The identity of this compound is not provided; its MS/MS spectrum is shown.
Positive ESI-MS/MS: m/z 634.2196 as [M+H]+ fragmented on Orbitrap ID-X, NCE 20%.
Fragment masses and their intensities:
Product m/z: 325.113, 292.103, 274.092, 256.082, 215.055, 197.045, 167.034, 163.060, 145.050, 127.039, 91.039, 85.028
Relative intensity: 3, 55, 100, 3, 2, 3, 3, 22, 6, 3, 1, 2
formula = C23H39NO19
smiles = CC(=O)NC1C(O)CC(OC2C(O)C(CO)OC(OC(C(O)CO)C(O)C(O)C=O)C2O)(C(=O)O)OC1C(O)C(O)CO
name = 3'-Sialyllactose
